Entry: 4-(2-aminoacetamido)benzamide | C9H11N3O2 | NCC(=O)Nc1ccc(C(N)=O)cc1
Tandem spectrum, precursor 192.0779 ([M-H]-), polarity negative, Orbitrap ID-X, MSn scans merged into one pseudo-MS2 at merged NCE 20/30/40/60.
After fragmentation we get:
Peak m/z | RelativeIntensity
:-: | :-:
41.9983 | 0.055
66.0349 | 0.020
90.0350 | 0.026
92.0506 | 1.000
117.0459 | 0.463
135.0563 | 0.852
192.0771 | 0.695
